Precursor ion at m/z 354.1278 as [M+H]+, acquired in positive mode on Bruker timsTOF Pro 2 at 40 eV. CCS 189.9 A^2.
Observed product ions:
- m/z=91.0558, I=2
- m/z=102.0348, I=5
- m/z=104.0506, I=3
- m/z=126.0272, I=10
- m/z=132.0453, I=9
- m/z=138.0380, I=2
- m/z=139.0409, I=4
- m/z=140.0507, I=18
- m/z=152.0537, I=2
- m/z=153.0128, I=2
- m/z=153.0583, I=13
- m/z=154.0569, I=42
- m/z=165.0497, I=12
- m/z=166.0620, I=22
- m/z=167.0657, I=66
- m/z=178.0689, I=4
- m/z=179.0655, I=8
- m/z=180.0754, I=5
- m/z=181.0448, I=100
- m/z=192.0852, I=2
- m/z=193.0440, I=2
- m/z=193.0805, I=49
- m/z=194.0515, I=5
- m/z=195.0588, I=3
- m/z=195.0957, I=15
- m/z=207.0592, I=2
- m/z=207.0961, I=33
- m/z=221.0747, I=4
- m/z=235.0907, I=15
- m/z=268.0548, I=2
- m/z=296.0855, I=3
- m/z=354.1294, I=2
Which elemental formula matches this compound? C19H19N3O2S
In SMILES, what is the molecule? c1cc(C#N)ccc1OCC(=O)N(CC=C)c1nc2c(s1)CCCC2
Identified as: 2-(4-cyanophenoxy)-N-(prop-2-en-1-yl)-N-(4,5,6,7-tetrahydro-1,3-benzothiazol-2-yl)acetamide
